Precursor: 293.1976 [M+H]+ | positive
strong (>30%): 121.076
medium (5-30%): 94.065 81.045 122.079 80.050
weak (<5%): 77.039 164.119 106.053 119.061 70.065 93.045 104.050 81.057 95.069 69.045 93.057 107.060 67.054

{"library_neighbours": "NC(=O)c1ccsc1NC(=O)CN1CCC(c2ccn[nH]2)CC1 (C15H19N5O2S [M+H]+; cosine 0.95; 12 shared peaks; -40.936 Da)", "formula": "C15H24N4O2", "precursor_ion": "C15H25N4O2+", "smiles": "O=C(CCN1CCC(c2ccn[nH]2)CC1)N1CCOCC1", "instrument": "Bruker timsTOF Pro 2", "collision_energy": "60 eV", "ccs": "172.2"}
